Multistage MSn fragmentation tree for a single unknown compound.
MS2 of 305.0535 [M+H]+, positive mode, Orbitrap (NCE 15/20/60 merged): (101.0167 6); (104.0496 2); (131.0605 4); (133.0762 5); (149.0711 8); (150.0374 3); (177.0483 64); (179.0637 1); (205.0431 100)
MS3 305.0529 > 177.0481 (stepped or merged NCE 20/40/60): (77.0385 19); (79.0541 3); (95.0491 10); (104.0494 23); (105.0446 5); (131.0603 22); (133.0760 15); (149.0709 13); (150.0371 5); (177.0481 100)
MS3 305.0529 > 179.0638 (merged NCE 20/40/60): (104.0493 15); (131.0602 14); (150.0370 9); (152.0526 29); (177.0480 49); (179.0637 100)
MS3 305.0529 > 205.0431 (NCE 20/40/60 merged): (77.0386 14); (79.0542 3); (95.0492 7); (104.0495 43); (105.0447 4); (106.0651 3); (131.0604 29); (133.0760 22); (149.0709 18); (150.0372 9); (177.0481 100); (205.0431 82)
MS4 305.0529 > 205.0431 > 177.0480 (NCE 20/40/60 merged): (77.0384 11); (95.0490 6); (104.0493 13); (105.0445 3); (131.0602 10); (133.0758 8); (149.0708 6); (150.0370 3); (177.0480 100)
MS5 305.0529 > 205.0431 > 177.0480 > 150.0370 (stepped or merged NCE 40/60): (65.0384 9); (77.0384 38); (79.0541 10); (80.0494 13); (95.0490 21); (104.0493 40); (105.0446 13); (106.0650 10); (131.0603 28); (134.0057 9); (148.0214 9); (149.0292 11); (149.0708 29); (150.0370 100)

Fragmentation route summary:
C13H13N4OS2+ -(C4H4N2OS)-> C9H9N2S+
C13H13N4OS2+ -(C4H2N2OS)-> C9H11N2S+
C13H13N4OS2+ -(C3H4N2S)-> C10H9N2OS+ -(CO)-> C9H9N2S+ -(CHN)-> C8H8NS+
Formula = C13H12N4OS2
Smiles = Cc1cc(C)c(C#N)c(SCC(=O)Nc2nccs2)n1
